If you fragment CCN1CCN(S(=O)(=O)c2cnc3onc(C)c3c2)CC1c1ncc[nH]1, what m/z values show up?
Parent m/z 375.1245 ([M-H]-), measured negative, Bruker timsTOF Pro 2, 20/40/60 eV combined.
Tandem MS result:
    375.1254 (100) = C16H19N6O3S-
    284.1522 (23)
    197.0028 (16) = C7H5N2O3S-
    118.0178 (15)
    133.0407 (12) = C7H5N2O-
    136.0883 (10) = C7H10N3-
    135.0564 (9) = C7H7N2O-
    212.0139 (9)
    209.9979 (7) = C7H4N3O3S-
    181.9793 (7)
    106.0295 (6)
    142.0412 (6)
    179.1302 (4) = C9H15N4-
    121.0406 (4) = C6H5N2O-
    186.0669 (4)
    94.0299 (4)
Ion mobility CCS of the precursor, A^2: 178.9
